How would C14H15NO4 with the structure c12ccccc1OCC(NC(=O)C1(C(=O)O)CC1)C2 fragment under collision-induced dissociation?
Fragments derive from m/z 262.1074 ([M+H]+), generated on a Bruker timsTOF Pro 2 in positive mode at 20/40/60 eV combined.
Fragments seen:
<peak_mz>262.1079 133.0659 244.0975 105.0707 107.0500 77.0395 113.0242 103.0553</peak_mz>
<y>100 68 64 47 25 16 15 13</y>
